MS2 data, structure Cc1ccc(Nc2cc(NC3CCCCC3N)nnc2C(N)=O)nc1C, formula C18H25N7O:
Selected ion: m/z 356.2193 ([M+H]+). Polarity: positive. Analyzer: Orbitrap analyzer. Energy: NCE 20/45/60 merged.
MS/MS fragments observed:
STRONG [>30%] | 242.104, 339.193, 356.219
MEDIUM [5-30%] | 56.050, 79.054, 81.070, 98.096, 124.076, 149.071, 186.103, 259.130, 282.184, 322.167
WEAK [<5%] | 96.081, 106.065, 123.092, 159.092, 172.087, 199.098, 239.129
